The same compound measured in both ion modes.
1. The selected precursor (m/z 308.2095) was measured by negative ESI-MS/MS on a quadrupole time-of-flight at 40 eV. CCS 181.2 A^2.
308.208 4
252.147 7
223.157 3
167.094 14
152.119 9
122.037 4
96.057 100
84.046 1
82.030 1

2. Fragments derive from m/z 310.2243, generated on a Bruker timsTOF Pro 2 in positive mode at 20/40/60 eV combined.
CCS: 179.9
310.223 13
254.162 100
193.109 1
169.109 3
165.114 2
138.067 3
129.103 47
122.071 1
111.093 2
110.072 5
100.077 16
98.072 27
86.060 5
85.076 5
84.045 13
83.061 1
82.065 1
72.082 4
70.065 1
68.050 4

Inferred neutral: 309.2168 from 308.2095 as [M-H]-, 309.2170 from 310.2243 as [M+H]+
1. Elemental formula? C15H27N5O2
2. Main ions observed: from the [M-H]- precursor, 252.147 C11H18N5O2-, 167.094 C7H11N4O-, 152.119 C8H14N3-, 122.037 C5H4N3O-, 96.057 C4H6N3-
3. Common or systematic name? N-(1-tert-butyl-3-methyl-1H-pyrazol-5-yl)-2-{[(3S,4S)-4-hydroxypyrrolidin-3-yl](methyl)amino}acetamide
4. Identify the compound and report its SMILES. Cc1cc(NC(=O)CN(C)C2CNCC2O)n(C(C)(C)C)n1
